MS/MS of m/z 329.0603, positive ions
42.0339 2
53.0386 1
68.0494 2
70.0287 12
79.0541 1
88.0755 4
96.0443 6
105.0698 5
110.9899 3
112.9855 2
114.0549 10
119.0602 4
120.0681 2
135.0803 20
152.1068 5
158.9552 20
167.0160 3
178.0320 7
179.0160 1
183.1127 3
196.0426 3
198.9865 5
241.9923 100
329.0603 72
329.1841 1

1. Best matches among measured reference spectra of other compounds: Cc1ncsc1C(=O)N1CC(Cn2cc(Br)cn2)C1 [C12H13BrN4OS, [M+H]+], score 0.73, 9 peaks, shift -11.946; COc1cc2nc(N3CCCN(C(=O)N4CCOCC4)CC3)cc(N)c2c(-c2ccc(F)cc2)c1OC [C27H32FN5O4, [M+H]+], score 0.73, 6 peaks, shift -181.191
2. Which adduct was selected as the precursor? [M+H]+
3. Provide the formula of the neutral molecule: C12H17BrN4O2
4. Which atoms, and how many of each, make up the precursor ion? C12H18BrN4O2+
5. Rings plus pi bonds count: 6
6. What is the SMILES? O=C(N1CCOCC1)N1CC(Cn2cc(Br)cn2)C1
7. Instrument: Orbitrap ID-X
8. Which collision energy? stepped or merged NCE 20/30/60
